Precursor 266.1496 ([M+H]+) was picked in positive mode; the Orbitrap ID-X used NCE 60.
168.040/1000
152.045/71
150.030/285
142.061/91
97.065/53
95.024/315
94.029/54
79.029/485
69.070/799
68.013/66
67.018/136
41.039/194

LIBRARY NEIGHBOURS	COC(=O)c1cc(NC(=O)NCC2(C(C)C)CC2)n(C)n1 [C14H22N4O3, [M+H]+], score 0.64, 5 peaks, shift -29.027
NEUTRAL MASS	265.1426
FORMULA	C13H19N3O3
SMILES	CCOC(=O)c1[nH]nc(NC(=O)C(C)C2CC2)c1C
